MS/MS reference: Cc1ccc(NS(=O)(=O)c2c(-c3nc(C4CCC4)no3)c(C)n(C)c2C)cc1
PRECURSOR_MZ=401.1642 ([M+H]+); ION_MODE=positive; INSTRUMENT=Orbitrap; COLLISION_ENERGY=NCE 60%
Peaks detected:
| m/z | rel. int. |
|---|---|
| 56.049 | 252 |
| 106.065 | 308 |
| 107.072 | 999 |
| 136.075 | 181 |
| 149.070 | 827 |
| 203.105 | 228 |
| 218.092 | 365 |
| 246.124 | 151 |
